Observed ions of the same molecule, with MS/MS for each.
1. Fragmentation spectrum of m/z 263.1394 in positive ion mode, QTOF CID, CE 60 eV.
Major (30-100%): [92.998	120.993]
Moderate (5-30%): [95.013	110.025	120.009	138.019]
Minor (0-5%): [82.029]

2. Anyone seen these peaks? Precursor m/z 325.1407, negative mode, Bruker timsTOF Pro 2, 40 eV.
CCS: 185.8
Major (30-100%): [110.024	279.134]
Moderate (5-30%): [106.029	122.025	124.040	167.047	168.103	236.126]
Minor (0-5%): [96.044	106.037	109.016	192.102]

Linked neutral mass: 280.1427 from 263.1394 as [M+H-H2O]+, 280.1425 from 325.1407 as [M+HCOO]-
1. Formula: C14H20N2O4
2. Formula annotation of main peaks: from the [M+H-H2O]+ precursor, 138.019 C6H4NO3+, 120.993 C6HO3+, 120.009 C6H2NO2+, 95.013 C5H3O2+, 92.998 C5HO2+
3. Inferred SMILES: CC1(C)CCCC1(O)CNC(=O)c1cc(C(N)=O)co1
